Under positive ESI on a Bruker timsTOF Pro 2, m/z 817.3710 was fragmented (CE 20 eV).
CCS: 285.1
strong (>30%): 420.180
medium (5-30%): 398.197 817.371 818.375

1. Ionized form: [2M+Na]+
2. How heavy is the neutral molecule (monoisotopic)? 397.1903
3. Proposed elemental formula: C24H23N5O
